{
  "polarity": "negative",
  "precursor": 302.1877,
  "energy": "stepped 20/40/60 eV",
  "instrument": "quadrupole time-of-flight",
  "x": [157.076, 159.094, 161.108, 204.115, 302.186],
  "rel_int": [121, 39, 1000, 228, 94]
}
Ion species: [M-H]-. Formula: C17H25N3O2. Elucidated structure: Cc1ncc2c(n1)CCCC2NC(=O)CC1(O)CCCCC1. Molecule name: 2-(1-hydroxycyclohexyl)-N-(2-methyl-5,6,7,8-tetrahydroquinazolin-5-yl)acetamide.
